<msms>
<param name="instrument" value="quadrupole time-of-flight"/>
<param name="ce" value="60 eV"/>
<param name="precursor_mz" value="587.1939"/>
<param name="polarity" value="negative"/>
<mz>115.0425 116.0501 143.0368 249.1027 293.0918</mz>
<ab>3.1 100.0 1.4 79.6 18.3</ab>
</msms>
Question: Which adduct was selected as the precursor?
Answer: [2M-H]-
Question: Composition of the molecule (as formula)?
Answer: C17H14N2O3
Question: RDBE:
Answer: 12
Question: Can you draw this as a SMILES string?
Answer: c1(NC(=O)c2ccc3cc[nH]c3c2)cc(C(=O)O)ccc1C
